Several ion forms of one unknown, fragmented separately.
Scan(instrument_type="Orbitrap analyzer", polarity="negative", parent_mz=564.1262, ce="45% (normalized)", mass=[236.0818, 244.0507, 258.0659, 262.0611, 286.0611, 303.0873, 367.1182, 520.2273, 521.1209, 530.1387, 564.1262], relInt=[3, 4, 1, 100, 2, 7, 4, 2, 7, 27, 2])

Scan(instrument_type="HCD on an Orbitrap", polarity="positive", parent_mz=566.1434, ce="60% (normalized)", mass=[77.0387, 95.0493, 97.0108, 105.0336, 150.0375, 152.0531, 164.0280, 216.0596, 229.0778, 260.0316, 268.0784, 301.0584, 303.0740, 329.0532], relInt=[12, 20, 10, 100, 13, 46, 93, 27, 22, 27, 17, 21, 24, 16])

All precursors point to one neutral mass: 565.1335 from 564.1262 as [M-H]-, 565.1361 from 566.1434 as [M+H]+.
FORMULA	C29H23N7O2S2
FRAGMENTS	from the [M+H]+ precursor, 303.0740 C14H15N4S2+, 216.0596 C11H10N3S+, 164.0280 C7H6N3S+, 152.0531 C8H10NS+, 105.0336 C7H5O+
SMILES	O=C(c1ccccc1)c1ccc2nc(NC(=O)c3csc(C4CCN(c5ncnc6ccsc56)CC4)n3)[nH]c2c1
